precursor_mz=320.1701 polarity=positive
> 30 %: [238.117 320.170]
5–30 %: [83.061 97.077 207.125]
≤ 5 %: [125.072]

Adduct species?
[M+H]+
Best-fit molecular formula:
C13H20F3N5O
Which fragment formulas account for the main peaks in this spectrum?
238.117 C9H15F3N3O+, 207.125 C10H15N4O+, 83.061 C4H7N2+
What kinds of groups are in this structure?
tertiary amine, urea, piperazine, imidazole, trifluoromethyl
Q: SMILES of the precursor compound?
C1(c2nccn2C)CN(C(=O)N(C)CC(F)(F)F)CCN1C
Instrument:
Bruker timsTOF Pro 2
CE:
20 eV
CCS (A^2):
162.9
